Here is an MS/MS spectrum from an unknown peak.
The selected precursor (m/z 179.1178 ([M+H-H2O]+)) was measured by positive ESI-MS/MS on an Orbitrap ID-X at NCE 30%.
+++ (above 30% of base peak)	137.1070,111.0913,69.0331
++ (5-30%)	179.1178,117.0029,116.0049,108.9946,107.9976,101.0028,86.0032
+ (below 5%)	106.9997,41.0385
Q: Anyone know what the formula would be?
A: C10H16N2O2
Q: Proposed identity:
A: 3-(3,4,5-Trimethyl-pyrazol-1-yl)-butyric acid
Q: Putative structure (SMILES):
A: Cc1nn(C(C)CC(=O)O)c(C)c1C
